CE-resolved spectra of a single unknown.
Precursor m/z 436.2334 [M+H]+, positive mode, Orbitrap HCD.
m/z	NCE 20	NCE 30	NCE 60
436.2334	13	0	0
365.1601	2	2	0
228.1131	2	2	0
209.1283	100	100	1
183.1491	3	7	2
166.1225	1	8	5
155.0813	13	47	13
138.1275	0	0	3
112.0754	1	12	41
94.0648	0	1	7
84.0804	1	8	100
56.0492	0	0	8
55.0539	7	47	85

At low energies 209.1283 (C11H17N2O2+) dominates the spectrum; 84.0804 (C5H10N+) does so at high energies.
fragments	209.1283 C11H17N2O2+, 155.0813 C7H11N2O2+, 112.0754 C6H10NO+, 84.0804 C5H10N+, 55.0539 C4H7+
formula	C24H29N5O3
smiles	O=C(Nc1ccccc1)Nc1ccc(NC(=O)N2CCCC(C(=O)NCC3CC3)C2)cc1
name	N3-(CYCLOPROPYLMETHYL)-N1-{4-[(PHENYLCARBAMOYL)AMINO]PHENYL}PIPERIDINE-1,3-DICARBOXAMIDE
